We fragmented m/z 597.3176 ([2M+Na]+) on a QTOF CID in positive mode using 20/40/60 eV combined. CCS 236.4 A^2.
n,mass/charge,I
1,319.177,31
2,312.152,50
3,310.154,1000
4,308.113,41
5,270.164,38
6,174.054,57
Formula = C16H21N3O2
Smiles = Cc1cccc(NC(=O)C2CCCN2C(=O)CC2CC2)n1
